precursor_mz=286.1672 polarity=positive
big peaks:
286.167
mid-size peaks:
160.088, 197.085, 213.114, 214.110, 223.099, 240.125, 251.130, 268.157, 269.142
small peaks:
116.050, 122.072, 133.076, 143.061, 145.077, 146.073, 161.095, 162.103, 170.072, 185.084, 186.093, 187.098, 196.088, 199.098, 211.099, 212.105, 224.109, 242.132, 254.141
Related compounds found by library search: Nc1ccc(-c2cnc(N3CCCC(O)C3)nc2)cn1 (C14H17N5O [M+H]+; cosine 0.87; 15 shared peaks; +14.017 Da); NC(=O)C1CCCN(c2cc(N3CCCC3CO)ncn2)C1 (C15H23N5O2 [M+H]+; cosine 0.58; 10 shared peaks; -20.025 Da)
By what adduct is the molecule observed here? [M+H]+
Which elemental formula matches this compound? C15H19N5O
Which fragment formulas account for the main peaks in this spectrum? 269.142 C15H17N4O+, 268.157 C15H18N5+, 251.130 C15H15N4+, 223.099 C13H11N4+, 214.110 C11H12N5+
Best-matching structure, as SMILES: c1(N)ncc(-c2cnc(N3CCCC(O)C3)nc2)cc1C
Instrument: Bruker timsTOF Pro 2
Collision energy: 40 eV
